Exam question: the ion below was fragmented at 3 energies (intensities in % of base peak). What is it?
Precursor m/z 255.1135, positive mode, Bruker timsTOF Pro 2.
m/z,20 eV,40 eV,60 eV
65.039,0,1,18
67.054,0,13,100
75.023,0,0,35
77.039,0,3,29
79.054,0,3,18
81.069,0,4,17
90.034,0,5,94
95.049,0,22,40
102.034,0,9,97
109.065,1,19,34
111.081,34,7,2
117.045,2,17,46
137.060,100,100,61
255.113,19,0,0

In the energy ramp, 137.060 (C8H9O2+) starts as the base peak and 67.054 (C5H7+) ends as it.
Adduct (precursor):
[M+H]+
Product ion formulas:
137.060 C8H9O2+, 117.045 C7H5N2+, 111.081 C7H11O+, 109.065 C7H9O+, 102.034 C7H4N+, 95.049 C6H7O+, 90.034 C6H4N+, 81.069 C6H9+
Which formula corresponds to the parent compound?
C15H14N2O2
Report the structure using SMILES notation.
Cc1oc(C)c(C(=O)Nc2cccc(C#N)c2)c1C
